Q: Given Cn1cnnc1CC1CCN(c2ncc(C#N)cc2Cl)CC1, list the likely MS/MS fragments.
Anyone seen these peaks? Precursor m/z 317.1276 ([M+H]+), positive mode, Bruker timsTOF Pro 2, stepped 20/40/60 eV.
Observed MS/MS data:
msms <- data.frame(mz_values = c(97.064, 98.072, 110.072, 134.072, 136.088, 136.991, 148.088, 149.095, 152.119, 164.119, 166.017, 218.049, 317.129),
  intensity_values = c(11, 4, 19, 3, 11, 2, 2, 2, 2, 39, 7, 4, 100),
  ion = c("C4H7N3+", "C4H8N3+", "C5H8N3+", "C7H8N3+", "C7H10N3+", "C6H2ClN2+", "C8H10N3+", "C8H11N3+", "C8H14N3+", "C9H14N3+", "C7H5ClN3+", "C11H9ClN3+", "C15H18ClN6+"))
Collision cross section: 174.0
